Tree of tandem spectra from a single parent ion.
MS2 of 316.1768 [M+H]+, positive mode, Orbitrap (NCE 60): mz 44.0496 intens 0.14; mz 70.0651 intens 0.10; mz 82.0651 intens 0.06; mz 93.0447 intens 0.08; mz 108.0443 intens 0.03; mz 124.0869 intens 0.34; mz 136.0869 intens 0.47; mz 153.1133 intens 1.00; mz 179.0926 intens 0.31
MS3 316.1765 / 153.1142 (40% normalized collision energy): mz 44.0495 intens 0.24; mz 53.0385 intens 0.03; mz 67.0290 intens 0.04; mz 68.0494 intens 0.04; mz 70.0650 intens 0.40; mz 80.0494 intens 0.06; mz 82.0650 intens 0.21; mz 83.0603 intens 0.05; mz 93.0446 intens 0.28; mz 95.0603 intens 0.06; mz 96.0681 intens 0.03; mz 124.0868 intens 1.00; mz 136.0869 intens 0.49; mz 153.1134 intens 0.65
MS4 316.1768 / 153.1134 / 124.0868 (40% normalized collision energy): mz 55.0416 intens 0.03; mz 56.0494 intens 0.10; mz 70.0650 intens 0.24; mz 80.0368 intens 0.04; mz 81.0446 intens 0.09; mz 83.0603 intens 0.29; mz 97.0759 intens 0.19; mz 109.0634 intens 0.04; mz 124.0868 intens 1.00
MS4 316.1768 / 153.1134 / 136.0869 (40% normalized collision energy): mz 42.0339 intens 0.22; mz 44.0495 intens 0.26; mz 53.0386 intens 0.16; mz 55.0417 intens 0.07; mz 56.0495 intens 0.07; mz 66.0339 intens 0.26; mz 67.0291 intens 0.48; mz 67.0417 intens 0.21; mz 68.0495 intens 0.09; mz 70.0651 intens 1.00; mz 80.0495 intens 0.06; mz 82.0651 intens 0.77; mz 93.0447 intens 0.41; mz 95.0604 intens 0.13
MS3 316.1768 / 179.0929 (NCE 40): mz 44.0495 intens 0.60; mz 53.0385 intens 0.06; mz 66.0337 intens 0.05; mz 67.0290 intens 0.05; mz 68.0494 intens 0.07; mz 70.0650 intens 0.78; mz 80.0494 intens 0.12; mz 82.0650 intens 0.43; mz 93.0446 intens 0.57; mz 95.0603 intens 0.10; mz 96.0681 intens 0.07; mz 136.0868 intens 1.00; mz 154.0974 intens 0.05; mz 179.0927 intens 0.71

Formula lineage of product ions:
C16H22N5O2+, minus C9H9NO2 gives C7H13N4+, minus CH3N gives C6H10N3+
C16H22N5O2+, minus C9H9NO2 gives C7H13N4+, minus H3N gives C7H10N3+
C16H22N5O2+, minus C8H11NO gives C8H11N4O+
1. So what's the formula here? C16H21N5O2
2. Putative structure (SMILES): CCOc1ccc(NC(=O)NCc2nccc(N(C)C)n2)cc1
